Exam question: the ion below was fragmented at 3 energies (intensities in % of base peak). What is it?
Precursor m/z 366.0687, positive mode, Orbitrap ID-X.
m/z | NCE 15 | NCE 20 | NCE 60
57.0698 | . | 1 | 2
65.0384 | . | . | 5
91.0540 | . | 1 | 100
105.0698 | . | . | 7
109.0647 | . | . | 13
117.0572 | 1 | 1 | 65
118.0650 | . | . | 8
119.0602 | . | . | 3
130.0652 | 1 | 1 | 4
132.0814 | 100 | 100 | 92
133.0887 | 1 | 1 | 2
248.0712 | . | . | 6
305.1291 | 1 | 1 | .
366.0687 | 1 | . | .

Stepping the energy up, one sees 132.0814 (C9H10N+) lose its lead to 91.0540 (C7H7+).
ADDUCT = [M+H]+
FRAGMENTS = 132.0814 C9H10N+, 117.0572 C8H7N+, 91.0540 C7H7+
FORMULA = C16H16ClN3O3S
CLASS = Benzenesulfonamides
NAME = Indapamide
SMILES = CC1Cc2ccccc2N1NC(=O)c1ccc(Cl)c(S(N)(=O)=O)c1
